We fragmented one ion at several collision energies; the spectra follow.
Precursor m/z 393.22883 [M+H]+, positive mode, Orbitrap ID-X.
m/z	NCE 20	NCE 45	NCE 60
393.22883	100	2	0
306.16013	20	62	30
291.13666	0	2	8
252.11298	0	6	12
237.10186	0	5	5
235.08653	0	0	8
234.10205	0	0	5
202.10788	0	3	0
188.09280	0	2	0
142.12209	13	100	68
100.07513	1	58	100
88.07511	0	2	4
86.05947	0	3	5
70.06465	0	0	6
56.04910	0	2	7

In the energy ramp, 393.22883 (C23H29N4O2+) starts as the base peak and 100.07513 (C5H10NO+) ends as it.
FRAGMENTS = 306.16013 C19H20N3O+; 252.11298 C15H14N3O+; 142.12209 C8H16NO+; 100.07513 C5H10NO+
FORMULA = C23H28N4O2
NAME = 2-(4-METHOXYPHENYL)-N-[1-(MORPHOLIN-4-YL)BUTAN-2-YL]QUINAZOLIN-4-AMINE
SMILES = CCC(CN1CCOCC1)Nc1nc(-c2ccc(OC)cc2)nc2ccccc12
